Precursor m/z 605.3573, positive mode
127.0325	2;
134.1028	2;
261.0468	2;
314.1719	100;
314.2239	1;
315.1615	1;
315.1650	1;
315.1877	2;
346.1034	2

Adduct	[2M+Na]+
Formula	C17H25NO3
Fragments	314.1719 C17H25NNaO3+
Instrument	Bruker timsTOF Pro 2
Collision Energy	60 eV
Ccs	237.9
